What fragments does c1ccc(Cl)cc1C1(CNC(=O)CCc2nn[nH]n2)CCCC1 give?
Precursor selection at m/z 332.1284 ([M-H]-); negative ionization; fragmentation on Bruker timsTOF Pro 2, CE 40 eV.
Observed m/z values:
# TALL (>30%)
289.1115 179.0636 [C11H12Cl-]
# MEDIUM (5-30%)
332.1298 [C16H19ClN5O-] 123.0317 [C4H3N4O-] 111.0561 95.0359 [C3H3N4-]
Ion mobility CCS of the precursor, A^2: 178.7
